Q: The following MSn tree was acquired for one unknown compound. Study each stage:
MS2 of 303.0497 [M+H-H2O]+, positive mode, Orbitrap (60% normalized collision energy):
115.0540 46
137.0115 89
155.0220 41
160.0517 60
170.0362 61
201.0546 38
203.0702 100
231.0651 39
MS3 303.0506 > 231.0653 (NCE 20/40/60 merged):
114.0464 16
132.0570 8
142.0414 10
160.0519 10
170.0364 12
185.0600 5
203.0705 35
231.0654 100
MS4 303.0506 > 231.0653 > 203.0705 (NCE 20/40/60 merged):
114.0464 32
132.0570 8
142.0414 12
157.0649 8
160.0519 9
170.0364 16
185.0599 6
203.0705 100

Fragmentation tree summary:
C15H11O7+ -(C2O3)-> C13H11O4+ -(CO)-> C12H11O3+
Composition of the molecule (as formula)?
C15H12O8
Assign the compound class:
Benzene and substituted derivatives / Benzoic acids and derivatives
Give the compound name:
alternarian acid
Deduced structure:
COc1cc(O)c(C(=O)O)c(-c2c(C)cc(C(=O)O)oc2=O)c1
Top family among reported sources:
Pleosporaceae
